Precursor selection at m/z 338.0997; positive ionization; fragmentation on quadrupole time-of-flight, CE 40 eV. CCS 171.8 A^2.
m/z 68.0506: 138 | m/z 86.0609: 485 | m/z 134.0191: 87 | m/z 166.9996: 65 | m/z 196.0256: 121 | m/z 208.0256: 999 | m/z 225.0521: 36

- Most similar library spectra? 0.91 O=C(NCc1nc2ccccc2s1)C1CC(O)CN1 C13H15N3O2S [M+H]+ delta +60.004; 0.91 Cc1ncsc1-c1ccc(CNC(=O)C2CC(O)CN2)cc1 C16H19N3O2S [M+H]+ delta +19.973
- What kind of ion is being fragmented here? [M+H]+
- Provide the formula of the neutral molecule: C15H19N3O2S2
- What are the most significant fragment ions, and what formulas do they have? 225.0521 C10H13N2S2+, 208.0256 C10H10NS2+, 196.0256 C9H10NS2+, 86.0609 C4H8NO+, 68.0506 C4H6N+
- Identify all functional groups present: amide; alcohol; secondary amine; pyrrolidine; thiophene; thiazole
- Any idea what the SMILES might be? Cc1nc(-c2ccc(CCNC(=O)C3CC(O)CN3)s2)cs1
